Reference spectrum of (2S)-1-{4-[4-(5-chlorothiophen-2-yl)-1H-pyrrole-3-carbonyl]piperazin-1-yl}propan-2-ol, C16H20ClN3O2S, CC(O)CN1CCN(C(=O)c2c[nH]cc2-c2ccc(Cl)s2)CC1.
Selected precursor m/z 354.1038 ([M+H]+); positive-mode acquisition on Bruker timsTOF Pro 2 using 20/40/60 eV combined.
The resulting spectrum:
strong (>30%): 145.134 [C7H17N2O+] 209.978 [C9H5ClNOS+]
medium (5-30%): 127.124 [C7H15N2+] 146.006 [C8H4NS+] 147.014 [C8H5NS+] 174.001 [C9H4NOS+] 175.009 354.104 [C16H21ClN3O2S+]
CCS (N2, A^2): 178.1
